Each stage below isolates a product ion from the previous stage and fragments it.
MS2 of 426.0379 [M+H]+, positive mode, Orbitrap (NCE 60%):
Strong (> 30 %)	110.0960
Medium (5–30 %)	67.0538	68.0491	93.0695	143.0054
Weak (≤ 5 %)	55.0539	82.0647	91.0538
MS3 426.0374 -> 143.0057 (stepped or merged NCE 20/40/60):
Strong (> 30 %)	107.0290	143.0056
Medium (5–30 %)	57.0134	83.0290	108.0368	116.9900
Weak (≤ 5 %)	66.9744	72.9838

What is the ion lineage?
C18H19BrClFN3O+ -(C11H14BrN3O)-> C7H5ClF+
FORMULA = C18H18BrClFN3O
SMILES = O=C(Cc1c(F)cccc1Cl)N1C2CCC1CC(n1cc(Br)cn1)C2
